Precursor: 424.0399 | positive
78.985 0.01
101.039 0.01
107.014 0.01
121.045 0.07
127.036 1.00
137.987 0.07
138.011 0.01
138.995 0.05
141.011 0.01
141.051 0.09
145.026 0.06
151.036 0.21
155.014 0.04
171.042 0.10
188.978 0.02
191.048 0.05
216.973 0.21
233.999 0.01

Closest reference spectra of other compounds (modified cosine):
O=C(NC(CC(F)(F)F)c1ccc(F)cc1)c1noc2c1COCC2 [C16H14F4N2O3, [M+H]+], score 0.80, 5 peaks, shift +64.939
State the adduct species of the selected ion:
[M+H]+
Candidate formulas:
C21H14NO5PS (-1.0 ppm), C17H14ClF4NO3S (+1.7 ppm), C25H10ClNO4 (+6.6 ppm); 274 CHNOPSFCl formulas within 10 ppm
So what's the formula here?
C17H14ClF4NO3S
Parent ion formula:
C17H15ClF4NO3S+
What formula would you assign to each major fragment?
191.048 C9H7F4+; 171.042 C9H6F3+; 151.036 C9H5F2+; 138.995 C7H4ClO+; 137.987 C7H3ClO+
Rings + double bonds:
9
Assigned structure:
CC(NC(=O)c1cc(S(C)(=O)=O)ccc1Cl)(c1ccc(F)cc1)C(F)(F)F
MS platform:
Bruker timsTOF Pro 2
Energy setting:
60 eV
CCS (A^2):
188.7
